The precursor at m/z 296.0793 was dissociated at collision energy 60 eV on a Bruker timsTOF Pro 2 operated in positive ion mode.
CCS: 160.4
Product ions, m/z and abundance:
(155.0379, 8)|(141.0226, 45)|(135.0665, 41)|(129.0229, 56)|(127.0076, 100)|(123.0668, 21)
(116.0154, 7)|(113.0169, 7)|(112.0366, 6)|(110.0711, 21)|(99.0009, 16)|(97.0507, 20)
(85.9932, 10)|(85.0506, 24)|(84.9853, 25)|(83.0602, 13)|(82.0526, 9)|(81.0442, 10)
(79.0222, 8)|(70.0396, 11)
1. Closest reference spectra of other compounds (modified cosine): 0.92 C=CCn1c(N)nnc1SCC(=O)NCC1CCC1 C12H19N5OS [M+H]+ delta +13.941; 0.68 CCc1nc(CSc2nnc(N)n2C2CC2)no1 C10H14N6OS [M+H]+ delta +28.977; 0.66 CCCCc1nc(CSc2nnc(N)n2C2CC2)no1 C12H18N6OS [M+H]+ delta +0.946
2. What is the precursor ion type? [M+H]+
3. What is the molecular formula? C9H12F3N5OS
4. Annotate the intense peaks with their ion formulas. 141.0226 C4H5N4S+, 129.0229 C3H5N4S+, 127.0076 C3H3N4S+, 110.0711 C5H8N3+, 85.0506 C2H5N4+
5. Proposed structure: S(CC(=O)NCC(F)(F)F)c1nnc(N)n1CC=C
